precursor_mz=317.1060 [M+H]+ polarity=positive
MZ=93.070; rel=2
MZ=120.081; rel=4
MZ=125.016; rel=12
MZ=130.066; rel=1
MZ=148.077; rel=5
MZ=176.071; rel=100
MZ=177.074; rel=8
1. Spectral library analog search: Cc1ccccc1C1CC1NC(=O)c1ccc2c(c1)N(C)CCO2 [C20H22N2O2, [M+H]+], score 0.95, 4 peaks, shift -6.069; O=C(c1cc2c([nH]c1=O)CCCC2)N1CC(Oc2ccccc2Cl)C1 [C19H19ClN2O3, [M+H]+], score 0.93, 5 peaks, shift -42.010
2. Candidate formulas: C15H16N4O2S (-2.1 ppm), C9H15F3N4O5 (-2.3 ppm), C17H17ClN2O2 (+2.7 ppm), C7H18ClFN8OS (-3.0 ppm), C14H21Cl2F3 (+4.7 ppm); 59 CHNOPSFCl formulas within 10 ppm
3. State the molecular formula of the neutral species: C17H17ClN2O2
4. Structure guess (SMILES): O=C(NCc1cccc(Cl)c1)c1cc2c([nH]c1=O)CCCC2
5. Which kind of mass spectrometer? Bruker timsTOF Pro 2
6. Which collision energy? 40 eV
7. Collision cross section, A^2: 178.5
